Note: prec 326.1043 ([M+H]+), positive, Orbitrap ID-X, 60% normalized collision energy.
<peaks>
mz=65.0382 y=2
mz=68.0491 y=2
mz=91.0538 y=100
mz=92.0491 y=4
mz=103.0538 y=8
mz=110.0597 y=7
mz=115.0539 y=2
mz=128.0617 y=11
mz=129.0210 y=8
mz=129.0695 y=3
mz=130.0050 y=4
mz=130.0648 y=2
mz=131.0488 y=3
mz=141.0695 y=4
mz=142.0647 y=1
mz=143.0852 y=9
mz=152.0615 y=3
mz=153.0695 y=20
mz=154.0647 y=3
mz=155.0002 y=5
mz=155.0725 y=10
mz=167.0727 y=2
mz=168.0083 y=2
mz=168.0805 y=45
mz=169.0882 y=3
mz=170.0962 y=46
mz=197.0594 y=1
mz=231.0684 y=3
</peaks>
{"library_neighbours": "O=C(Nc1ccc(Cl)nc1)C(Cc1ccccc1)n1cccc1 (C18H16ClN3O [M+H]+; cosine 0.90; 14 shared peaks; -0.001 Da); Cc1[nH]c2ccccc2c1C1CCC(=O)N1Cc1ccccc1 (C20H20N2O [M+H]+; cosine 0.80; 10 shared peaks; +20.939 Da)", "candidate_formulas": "C18H16ClN3O (-3.6 ppm), C11H15N7O3S (+4.0 ppm), C11H15F4N5S (-4.3 ppm); 30 CHNOPSFCl formulas within 5 ppm", "formula": "C18H16ClN3O", "smiles": "O=C(Nc1ccc(Cl)cn1)C(Cc1ccccc1)n1cccc1"}
